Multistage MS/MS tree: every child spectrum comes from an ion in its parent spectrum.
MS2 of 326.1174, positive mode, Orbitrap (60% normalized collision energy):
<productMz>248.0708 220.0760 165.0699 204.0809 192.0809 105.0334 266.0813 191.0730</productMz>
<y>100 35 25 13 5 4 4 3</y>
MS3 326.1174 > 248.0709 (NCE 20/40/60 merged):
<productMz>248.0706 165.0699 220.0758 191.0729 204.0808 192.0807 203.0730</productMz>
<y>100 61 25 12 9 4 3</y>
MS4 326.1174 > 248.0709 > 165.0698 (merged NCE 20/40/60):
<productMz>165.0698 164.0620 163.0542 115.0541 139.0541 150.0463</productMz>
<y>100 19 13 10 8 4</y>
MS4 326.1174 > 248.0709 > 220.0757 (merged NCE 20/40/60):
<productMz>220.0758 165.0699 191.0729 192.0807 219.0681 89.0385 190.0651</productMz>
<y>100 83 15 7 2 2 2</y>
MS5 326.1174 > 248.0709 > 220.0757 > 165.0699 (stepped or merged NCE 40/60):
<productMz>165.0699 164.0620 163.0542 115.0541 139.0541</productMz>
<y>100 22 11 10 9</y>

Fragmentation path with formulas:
C22H16NO2+ -(C6H6)-> C16H10NO2+ -(CO)-> C15H10NO+ -(C2HNO)-> C13H9+
- How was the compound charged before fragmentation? [M+H]+
- Proposed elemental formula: C22H15NO2
- What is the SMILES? O=C(c1ccccc1)c1c(-c2ccccc2)[nH]c2ccccc2c1=O
